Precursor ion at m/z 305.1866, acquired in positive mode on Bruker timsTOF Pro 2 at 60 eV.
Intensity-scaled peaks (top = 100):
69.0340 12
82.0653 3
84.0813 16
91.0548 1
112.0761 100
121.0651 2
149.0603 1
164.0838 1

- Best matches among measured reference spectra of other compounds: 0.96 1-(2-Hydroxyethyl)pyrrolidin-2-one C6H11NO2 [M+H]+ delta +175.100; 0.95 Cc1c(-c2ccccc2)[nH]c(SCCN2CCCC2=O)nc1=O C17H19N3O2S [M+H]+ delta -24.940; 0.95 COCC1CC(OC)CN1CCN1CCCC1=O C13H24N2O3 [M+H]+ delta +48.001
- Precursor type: [M+H]+
- Which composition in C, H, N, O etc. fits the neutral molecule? C17H24N2O3
- Report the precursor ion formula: C17H25N2O3+
- For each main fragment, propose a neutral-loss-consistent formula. 112.0761 C6H10NO+; 84.0813 C5H10N+; 69.0340 C4H5O+
- Putative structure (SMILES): COc1cc2c(cc1OC)CN(CCN1CCCC1=O)CC2
